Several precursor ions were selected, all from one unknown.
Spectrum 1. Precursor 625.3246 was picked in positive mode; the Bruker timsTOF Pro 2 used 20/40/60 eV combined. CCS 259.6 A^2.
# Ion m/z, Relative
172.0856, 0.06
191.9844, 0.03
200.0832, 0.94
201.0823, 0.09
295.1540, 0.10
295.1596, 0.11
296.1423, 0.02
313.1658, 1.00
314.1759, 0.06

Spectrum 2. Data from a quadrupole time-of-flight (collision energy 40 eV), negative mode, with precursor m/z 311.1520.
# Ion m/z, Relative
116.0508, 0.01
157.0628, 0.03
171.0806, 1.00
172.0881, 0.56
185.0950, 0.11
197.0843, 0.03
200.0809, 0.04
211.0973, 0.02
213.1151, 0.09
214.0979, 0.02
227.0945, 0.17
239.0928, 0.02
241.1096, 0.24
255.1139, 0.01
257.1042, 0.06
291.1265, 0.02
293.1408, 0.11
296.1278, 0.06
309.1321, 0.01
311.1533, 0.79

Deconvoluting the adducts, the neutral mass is 312.1587 from 625.3246 as [2M+H]+, 312.1593 from 311.1520 as [M-H]-.
What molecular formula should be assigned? C17H20N4O2
Which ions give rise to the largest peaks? from the [M-H]- precursor, 293.1408 C17H17N4O-; 241.1096 C13H13N4O-; 227.0945 C12H11N4O-; 172.0881 C10H10N3-; 171.0806 C12H11O-
Structure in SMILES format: CCc1nc(-c2ccc(C(=O)N3CC(O)C4(CC4)C3)cc2)n[nH]1
Name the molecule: 5-[4-(5-ethyl-1H-1,2,4-triazol-3-yl)benzoyl]-5-azaspiro[2.4]heptan-7-ol
